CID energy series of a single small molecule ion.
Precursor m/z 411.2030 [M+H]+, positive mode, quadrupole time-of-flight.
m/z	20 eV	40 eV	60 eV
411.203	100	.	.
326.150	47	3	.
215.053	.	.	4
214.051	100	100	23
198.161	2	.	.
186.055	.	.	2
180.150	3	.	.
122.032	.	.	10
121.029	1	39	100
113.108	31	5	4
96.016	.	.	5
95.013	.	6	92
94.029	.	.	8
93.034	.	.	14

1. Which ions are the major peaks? 326.150 C18H20N3O3+; 214.051 C12H8NO3+; 113.108 C6H13N2+; 95.013 C5H3O2+; 93.034 C6H5O+
2. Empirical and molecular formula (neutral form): C22H26N4O4
3. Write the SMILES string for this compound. CC(C(=O)NC1CC1)N1CCN(C(=O)c2ccc(NC(=O)c3ccco3)cc2)CC1
4. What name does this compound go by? N-(4-{4-[1-(cyclopropylcarbamoyl)ethyl]piperazine-1-carbonyl}phenyl)furan-2-carboxamide
